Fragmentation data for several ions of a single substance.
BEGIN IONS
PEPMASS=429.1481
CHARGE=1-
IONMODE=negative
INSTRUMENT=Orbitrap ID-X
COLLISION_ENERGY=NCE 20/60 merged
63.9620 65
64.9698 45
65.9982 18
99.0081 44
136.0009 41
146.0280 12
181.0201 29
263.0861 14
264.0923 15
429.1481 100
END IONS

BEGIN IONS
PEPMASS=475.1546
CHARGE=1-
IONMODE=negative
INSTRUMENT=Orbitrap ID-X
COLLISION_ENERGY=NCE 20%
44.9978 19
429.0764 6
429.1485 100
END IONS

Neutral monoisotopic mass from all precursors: 430.1554 from 429.1481 as [M-H]-, 430.1564 from 475.1546 as [M+HCOO]-.
Which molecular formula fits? C22H26N2O5S. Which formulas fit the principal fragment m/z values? from the [M-H]- precursor, 263.0861 C13H15N2O2S-; 181.0201 C8H7NO2S-; 146.0280 C5H8NO2S-; 64.9698 HO2S-; 63.9620 O2S-. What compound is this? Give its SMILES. COc1ccc(C(=O)N2CCc3cc(S(=O)(=O)NC4CCCC4)ccc32)c(OC)c1.
